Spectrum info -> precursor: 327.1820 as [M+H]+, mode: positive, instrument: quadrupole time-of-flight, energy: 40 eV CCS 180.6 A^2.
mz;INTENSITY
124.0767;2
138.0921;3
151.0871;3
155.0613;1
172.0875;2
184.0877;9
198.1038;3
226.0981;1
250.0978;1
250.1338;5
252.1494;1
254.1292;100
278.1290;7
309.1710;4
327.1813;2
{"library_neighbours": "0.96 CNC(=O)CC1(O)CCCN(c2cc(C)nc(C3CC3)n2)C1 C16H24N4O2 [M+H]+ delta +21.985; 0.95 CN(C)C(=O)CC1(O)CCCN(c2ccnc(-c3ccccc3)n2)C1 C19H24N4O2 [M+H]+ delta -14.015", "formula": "C18H22N4O2", "precursor_ion": "C18H23N4O2+", "fragments": "309.1710 C18H21N4O+, 278.1290 C17H16N3O+, 254.1292 C15H16N3O+, 250.1338 C16H16N3+, 184.0877 C11H10N3+", "neutral_losses": "H2O (water) to 309.1710", "name": "2-[3-hydroxy-1-(2-phenylpyrimidin-4-yl)piperidin-3-yl]-N-methylacetamide", "smiles": "c1cccc(-c2nccc(N3CCCC(O)(CC(=O)NC)C3)n2)c1"}
